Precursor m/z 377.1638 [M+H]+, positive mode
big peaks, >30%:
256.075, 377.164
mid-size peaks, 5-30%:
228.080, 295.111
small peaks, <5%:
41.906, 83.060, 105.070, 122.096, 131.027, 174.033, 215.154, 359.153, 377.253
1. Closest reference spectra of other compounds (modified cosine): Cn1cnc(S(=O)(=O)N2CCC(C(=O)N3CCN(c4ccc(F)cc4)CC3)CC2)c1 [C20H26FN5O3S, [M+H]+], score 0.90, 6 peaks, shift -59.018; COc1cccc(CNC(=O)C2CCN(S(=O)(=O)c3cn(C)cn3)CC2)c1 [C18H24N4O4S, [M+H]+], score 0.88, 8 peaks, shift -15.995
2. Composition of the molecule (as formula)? C18H24N4O3S
3. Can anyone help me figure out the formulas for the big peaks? 295.111 C14H19N2O3S+, 256.075 C10H14N3O3S+, 228.080 C9H14N3O2S+
4. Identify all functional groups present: amide, sulfonamide, benzene ring, piperidine, imidazole
5. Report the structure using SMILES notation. Cn1cnc(S(=O)(=O)N2CCC(C(=O)NCCc3ccccc3)CC2)c1
6. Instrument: Orbitrap ID-X
7. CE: NCE 20%
